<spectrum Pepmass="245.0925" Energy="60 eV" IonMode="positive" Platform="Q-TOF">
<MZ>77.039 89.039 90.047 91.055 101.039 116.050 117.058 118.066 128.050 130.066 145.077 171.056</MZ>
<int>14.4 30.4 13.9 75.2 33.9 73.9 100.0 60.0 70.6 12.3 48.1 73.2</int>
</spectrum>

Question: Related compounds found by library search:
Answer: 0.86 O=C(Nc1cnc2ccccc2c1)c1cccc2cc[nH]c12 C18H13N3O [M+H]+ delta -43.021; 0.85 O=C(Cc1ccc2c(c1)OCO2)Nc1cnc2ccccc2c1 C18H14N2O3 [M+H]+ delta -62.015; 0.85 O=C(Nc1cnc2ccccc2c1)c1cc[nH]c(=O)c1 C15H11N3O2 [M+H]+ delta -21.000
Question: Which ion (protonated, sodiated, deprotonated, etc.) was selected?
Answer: [M+H]+
Question: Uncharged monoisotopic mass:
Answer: 244.0848
Question: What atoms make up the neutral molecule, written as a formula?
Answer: C13H12N2O3
Question: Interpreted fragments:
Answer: 171.056 C10H7N2O+, 145.077 C9H9N2+, 130.066 C9H8N+, 128.050 C9H6N+, 77.039 C6H5+
Question: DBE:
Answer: 9
Question: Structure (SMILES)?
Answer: O=C(O)CCC(=O)Nc1cnc2ccccc2c1
Question: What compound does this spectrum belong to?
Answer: 3-[(quinolin-3-yl)carbamoyl]propanoic acid
